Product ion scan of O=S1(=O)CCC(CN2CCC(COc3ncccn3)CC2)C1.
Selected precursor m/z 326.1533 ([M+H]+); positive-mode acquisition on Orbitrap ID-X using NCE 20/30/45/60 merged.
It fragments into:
up to 5%: 67.0538 [C5H7+] 98.0960 [C6H12N+]. 5 to 30%: 69.0694 [C5H9+] 138.1274 [C9H16N+] 326.1523 [C15H24N3O3S+]. over 30%: 133.0314 [C5H9O2S+] 230.1210 [C11H20NO2S+].
